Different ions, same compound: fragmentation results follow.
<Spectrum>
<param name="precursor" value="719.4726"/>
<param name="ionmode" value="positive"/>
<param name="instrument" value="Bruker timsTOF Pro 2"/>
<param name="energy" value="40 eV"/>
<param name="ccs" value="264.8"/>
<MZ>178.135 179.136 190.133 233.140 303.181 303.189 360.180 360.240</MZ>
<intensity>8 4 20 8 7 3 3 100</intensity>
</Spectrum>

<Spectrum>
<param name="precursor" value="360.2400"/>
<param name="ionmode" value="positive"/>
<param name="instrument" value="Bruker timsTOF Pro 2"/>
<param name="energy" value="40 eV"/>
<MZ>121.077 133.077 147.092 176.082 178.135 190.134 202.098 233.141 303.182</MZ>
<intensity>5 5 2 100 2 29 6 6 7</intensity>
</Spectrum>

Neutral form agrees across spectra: 359.2327 from 719.4726 as [2M+H]+; 359.2327 from 360.2400 as [M+H]+.
Formula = C19H29N5O2
Fragments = from the [M+H]+ precursor, 303.182 C16H23N4O2+, 233.141 C12H17N4O+, 202.098 C11H12N3O+, 190.134 C11H16N3+, 176.082 C9H10N3O+
Smiles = CN1CCN(c2ccc(CNC(=O)N3CCC4(CCOC4)C3)cn2)CC1
